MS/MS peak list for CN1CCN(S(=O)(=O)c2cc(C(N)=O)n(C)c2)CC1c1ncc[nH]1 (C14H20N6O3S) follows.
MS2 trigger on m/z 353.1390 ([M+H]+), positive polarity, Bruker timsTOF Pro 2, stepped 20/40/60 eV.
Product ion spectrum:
>30%: 69.045 [C3H5N2+],97.076 [C5H9N2+],285.102 [C11H17N4O3S+],353.139 [C14H21N6O3S+] | 5-30%: 82.053 [C4H6N2+],287.099 | <5%: 83.060 [C4H7N2+],96.068 [C5H8N2+],139.050,271.086 [C10H15N4O3S+]
CCS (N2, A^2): 182.4
